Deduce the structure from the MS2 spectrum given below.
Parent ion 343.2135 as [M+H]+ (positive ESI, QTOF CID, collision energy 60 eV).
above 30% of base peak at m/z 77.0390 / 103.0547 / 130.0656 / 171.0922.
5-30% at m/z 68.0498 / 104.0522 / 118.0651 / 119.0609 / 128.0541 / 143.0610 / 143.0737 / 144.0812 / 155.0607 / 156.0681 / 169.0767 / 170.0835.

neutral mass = 342.2056
precursor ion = C19H27N4O2+
fragments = 171.0922 C11H11N2+, 170.0835 C11H10N2+, 156.0681 C10H8N2+, 155.0607 C10H7N2+, 119.0609 C7H7N2+, 118.0651 C8H8N+, 77.0390 C6H5+, 68.0498 C4H6N+
diagnostic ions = 77.0390 = phenyl
formula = C19H26N4O2
rdbe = 9
groups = amide, methoxy, tertiary amine, benzene ring, pyrrolidine, pyrazole
smiles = CNC(=O)C1(COC)CCCN1Cc1cn(-c2ccccc2)nc1C
